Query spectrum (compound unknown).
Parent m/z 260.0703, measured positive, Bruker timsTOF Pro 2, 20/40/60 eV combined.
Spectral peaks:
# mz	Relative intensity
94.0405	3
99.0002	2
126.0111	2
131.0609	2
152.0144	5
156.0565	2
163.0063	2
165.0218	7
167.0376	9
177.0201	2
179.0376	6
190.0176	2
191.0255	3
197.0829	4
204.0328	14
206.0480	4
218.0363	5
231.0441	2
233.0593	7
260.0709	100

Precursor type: [M+H]+
Give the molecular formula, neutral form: C12H10ClN5
Assigned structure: Cn1c(-c2nccnc2N)nc2ccc(Cl)cc21
Name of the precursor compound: 3-(6-chloro-1-methyl-1H-1,3-benzodiazol-2-yl)pyrazin-2-amine
